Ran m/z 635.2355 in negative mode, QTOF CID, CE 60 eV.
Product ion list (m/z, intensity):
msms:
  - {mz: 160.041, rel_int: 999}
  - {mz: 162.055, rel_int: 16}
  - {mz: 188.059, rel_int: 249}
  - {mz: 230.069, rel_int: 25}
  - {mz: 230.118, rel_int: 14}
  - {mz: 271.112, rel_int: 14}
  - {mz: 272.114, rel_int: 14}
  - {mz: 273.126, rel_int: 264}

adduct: [2M-H]-
formula: C16H18N2O5
fragments: 273.126 C15H17N2O3-, 188.059 C10H8N2O2-, 160.041 C9H6NO2-
name: (2R)-4-methyl-2-[(2-methyl-1,3-dioxo-2,3-dihydro-1H-isoindol-5-yl)formamido]pentanoic acid
smiles: CC(C)CC(NC(=O)c1ccc2c(c1)C(=O)N(C)C2=O)C(=O)O
